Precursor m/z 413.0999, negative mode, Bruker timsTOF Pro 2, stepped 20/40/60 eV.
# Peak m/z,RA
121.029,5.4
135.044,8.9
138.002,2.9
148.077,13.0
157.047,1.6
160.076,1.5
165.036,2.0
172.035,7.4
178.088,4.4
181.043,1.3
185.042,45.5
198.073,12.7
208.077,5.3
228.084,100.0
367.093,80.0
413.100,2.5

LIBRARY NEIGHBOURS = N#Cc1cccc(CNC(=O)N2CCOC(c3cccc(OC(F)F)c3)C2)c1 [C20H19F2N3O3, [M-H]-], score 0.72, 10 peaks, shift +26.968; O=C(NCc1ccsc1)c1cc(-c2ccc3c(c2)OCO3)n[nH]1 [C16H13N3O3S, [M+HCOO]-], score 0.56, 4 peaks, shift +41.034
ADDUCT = [M+HCOO]-
FORMULA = C17H18F2N2O3S
FRAGMENTS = 367.093 C17H17F2N2O3S-; 228.084 C11H12F2NO2-; 185.042 C9H7F2O2-
GROUPS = urea, benzene ring, morpholine, thiophene
SMILES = O=C(NCc1ccsc1)N1CCOC(c2cccc(OC(F)F)c2)C1
